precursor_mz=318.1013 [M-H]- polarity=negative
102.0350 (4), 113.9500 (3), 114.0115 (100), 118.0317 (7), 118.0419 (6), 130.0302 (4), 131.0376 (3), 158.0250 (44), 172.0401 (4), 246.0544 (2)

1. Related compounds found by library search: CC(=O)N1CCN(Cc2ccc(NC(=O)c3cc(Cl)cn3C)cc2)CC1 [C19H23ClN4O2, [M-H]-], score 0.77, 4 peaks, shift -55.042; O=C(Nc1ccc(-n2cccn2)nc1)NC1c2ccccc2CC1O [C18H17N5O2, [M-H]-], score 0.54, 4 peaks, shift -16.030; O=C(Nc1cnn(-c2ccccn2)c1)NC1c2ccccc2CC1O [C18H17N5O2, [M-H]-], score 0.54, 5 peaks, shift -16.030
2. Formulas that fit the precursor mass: C16H18ClN3O2 (-0.6 ppm), C13H21NO6S (-1.2 ppm), C8H20Cl2FN7O (-1.5 ppm), C11H24ClFNO4P (-9.3 ppm); 54 CHNOPSFCl formulas within 10 ppm
3. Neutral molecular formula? C16H18ClN3O2
4. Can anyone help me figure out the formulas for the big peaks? 172.0401 C10H6NO2-, 158.0250 C9H4NO2-, 131.0376 C5H8ClN2-, 130.0302 C8H4NO-, 118.0317 C7H4NO-, 114.0115 C5H5ClN-, 102.0350 C7H4N-
5. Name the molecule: 4-chloro-N-{4-[(dimethylcarbamoyl)methyl]phenyl}-1-methyl-1H-pyrrole-2-carboxamide
6. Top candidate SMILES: CN(C)C(=O)Cc1ccc(NC(=O)c2cc(Cl)cn2C)cc1
7. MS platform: Bruker timsTOF Pro 2
8. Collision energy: 60 eV
9. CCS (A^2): 183.0
